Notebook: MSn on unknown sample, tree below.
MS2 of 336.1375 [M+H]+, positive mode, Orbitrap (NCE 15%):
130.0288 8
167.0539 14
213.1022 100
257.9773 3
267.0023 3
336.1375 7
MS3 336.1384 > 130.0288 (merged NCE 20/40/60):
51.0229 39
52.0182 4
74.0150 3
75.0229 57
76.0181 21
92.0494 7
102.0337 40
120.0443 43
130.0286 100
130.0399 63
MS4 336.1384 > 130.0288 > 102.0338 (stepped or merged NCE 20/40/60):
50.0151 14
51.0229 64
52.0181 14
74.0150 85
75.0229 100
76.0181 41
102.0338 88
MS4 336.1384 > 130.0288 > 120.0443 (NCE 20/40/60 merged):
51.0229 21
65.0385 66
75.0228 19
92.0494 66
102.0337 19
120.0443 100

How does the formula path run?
C16H22N3O3S+ -(C8H18N2O2S)-> C8H4NO+ -(CO)-> C7H4N+
Deduce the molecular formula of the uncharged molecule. C16H21N3O3S
Which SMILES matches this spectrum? CCS(=O)(=O)N(C)C1CCN(C(=O)c2cccc(C#N)c2)CC1
